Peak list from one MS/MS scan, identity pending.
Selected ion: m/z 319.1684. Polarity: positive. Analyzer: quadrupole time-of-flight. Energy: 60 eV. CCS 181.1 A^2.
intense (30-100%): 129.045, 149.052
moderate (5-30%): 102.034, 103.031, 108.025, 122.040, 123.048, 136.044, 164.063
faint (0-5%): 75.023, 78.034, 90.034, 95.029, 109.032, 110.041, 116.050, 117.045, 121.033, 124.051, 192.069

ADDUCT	[M+H]+
NEUTRAL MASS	318.1604
PRECURSOR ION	C15H20FN6O+
FRAGMENTS	149.052 C8H6FN2+; 136.044 C7H5FN2+; 102.034 C7H4N+
FORMULA	C15H19FN6O
RDBE	9
GROUPS	amide, aniline nitrogen, benzene ring, aryl fluoride
SMILES	CC(C)n1nnnc1-c1ccc(NCC(=O)NC2CC2)cc1F
